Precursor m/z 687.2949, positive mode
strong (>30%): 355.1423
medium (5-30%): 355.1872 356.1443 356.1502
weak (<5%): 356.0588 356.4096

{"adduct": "[2M+Na]+", "formula": "C18H21FN2O3", "rdbe": "9", "instrument": "Bruker timsTOF Pro 2", "collision_energy": "60 eV", "ccs": "254.2"}
